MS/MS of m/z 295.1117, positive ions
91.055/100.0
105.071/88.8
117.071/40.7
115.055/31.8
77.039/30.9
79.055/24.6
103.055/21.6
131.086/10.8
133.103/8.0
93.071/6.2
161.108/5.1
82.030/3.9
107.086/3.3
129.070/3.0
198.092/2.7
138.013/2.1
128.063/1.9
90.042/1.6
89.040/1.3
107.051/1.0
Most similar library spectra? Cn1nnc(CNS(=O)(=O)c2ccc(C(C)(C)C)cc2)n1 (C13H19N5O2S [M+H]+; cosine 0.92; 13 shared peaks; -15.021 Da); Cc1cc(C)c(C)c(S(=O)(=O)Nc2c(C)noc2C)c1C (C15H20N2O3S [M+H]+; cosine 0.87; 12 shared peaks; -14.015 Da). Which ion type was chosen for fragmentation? [M+H]+. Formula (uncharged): C14H18N2O3S. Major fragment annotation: 117.071 C9H9+, 115.055 C9H7+, 77.039 C6H5+. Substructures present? sulfonamide, benzene ring. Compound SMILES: CC(C)(C)c1ccc(S(=O)(=O)NCc2cocn2)cc1. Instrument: Bruker timsTOF Pro 2. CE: 60 eV. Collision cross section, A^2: 174.0.
